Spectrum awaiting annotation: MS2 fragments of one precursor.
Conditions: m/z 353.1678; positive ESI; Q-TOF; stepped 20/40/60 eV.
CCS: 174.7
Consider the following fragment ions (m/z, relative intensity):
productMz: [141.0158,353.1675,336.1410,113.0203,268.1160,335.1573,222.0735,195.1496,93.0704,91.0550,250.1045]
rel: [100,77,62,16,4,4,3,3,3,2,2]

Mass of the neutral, [M+H]+ basis: 353.1678 - 1.0073 = 352.1605 Da
Neutral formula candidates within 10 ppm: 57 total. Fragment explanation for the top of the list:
C11H22F2N8OS 0.0 ppm, 100%
C13H20N8O4 -0.6 ppm, 100%
C13H28N4O3S2 +0.7 ppm, 99%
C18H22F2N2O3 +1.9 ppm, 100%
C12H24N4O8 +3.2 ppm, 99%
C18H22F2N2O3 and C13H20N8O4 explain the fragments about equally well. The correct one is C18H22F2N2O3 (+1.9 ppm, RDBE 8).
Key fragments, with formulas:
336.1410 C18H20F2NO3+, loss of ammonia (H3N)
335.1573 C18H21F2N2O2+, loss of water (H2O)
268.1160 C14H16F2NO2+, loss of C4H7NO
141.0158 C7H3F2O+, loss of C11H20N2O2
113.0203 C6H3F2+, loss of C12H20N2O3
Verdict: NC(=O)C1CCOC1CC1CCN(C(=O)c2cccc(F)c2F)CC1 (formula C18H22F2N2O3).
